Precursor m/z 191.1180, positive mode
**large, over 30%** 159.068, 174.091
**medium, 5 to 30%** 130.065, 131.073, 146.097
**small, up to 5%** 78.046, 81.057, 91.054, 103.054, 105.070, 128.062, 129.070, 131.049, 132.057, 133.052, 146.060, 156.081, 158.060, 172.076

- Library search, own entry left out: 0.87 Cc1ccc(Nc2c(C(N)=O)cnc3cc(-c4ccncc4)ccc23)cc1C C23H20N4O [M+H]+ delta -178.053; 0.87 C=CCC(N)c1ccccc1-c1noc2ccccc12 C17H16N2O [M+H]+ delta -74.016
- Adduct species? [M+H]+
- So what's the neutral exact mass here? 190.1106
- Candidate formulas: C11H14N2O (+0.6 ppm)
- Which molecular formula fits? C11H14N2O
- For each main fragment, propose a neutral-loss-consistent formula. 174.091 C11H12NO+; 159.068 C10H9NO+; 130.065 C9H8N+
- SMILES: Cc1[nH]c2ccc(O)cc2c1CCN
- So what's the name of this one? 2-Methyl-5-hydroxytryptamine
- Instrument: Orbitrap ID-X, MSn scans merged into one pseudo-MS2
- CE: NCE 15/20/40/60 merged
